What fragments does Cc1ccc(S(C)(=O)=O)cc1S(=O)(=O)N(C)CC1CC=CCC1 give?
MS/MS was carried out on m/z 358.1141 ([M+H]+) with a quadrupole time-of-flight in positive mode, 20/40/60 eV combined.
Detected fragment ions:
67.0552   11 C5H7+ / 77.0394   9 C6H5+ / 82.0660   11 C5H8N+ / 93.0704   10 C7H9+ / 95.0860   78 C7H11+ / 107.0497   40 / 125.1203   15 C8H15N+ / 169.0324   35 C8H9O2S+ / 197.0386   12 / 232.9943   19 C8H9O4S2+ / 264.0363   14 C9H14NO4S2+ / 276.0364   100 C10H14NO4S2+
